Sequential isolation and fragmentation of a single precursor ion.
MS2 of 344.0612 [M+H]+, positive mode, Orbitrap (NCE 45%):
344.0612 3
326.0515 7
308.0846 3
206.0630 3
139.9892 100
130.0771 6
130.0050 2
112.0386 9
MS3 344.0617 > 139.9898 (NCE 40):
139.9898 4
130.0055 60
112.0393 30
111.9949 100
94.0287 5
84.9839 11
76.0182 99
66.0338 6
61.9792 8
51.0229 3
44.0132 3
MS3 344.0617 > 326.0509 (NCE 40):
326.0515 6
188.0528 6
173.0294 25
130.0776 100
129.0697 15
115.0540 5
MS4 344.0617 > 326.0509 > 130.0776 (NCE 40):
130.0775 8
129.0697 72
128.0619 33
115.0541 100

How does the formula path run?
C17H15ClN3OS+ -(C11H12N2S)-> C6H3ClNO+
C17H15ClN3OS+ -(H2O)-> C17H13ClN3S+
Question: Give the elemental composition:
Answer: C17H14ClN3OS
Question: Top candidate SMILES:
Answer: Cc1ccc(-c2csc(NC(=O)c3cccnc3Cl)n2)c(C)c1
